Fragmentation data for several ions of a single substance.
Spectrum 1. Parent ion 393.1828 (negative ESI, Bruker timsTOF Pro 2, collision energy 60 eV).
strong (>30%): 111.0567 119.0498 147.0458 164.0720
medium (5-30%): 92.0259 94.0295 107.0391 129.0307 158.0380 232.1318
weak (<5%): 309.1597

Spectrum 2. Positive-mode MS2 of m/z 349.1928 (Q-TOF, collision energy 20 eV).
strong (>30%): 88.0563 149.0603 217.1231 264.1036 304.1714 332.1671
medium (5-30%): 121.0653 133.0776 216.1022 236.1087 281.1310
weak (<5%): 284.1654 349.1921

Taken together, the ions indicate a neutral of 348.1846 from 393.1828 as [M+HCOO]-, 348.1855 from 349.1928 as [M+H]+.
- Formula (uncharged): C19H25FN2O3
- Fragment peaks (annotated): from the [M+H]+ precursor, 332.1671 C19H23FNO3+, 304.1714 C18H23FNO2+, 264.1036 C14H15FNO3+, 236.1087 C13H15FNO2+, 88.0563 C4H7FN+
- SMILES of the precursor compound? O(c1cccc(CCC(=O)N2CC(F)CC2C(N)=O)c1)C1CCCC1
